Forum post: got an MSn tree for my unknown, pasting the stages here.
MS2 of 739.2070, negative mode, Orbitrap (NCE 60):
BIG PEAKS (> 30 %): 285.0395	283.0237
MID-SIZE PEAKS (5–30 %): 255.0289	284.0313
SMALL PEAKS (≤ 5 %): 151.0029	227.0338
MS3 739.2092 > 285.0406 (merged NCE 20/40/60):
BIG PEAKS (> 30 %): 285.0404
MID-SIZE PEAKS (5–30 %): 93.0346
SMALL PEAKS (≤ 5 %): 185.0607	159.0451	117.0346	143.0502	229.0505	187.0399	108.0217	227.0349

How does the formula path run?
C33H39O19- -(C18H30O13)-> C15H9O6-
Determine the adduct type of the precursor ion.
[M-H]-
Formula:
C33H40O19
Class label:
Phenylpropanoids and polyketides > Flavonoids
Pathway/superclass/class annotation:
Shikimates and Phenylpropanoids / Flavonoids
What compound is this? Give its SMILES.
CC1OC(Oc2c(-c3ccc(O)cc3)oc3cc(OC4OC(C)C(O)C(O)C4OC4OC(CO)C(O)C(O)C4O)cc(O)c3c2=O)C(O)C(O)C1O
Assigned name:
Grosvenorine
